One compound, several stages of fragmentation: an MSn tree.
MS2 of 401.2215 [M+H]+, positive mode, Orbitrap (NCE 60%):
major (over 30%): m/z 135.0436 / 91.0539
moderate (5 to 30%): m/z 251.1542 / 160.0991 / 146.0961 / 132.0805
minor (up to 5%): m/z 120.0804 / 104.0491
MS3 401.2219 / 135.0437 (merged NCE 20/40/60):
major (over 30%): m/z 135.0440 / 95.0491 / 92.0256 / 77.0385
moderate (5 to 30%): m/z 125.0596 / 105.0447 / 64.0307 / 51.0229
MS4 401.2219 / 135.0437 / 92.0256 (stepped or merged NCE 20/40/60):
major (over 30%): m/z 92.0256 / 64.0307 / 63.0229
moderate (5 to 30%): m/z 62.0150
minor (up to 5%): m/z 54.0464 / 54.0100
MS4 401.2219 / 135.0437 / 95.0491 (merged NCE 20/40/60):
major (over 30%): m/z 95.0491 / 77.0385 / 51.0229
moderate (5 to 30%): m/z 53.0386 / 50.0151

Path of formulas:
C26H29N2O2+, minus C18H22N2 gives C8H7O2+, minus C2H3O gives C6H4O+
C26H29N2O2+, minus C18H22N2 gives C8H7O2+, minus C2O gives C6H7O+
Empirical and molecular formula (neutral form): C26H28N2O2. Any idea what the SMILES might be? COc1ccc(C(=O)CC(c2ccccc2)N2CCN(c3ccccc3)CC2)cc1.
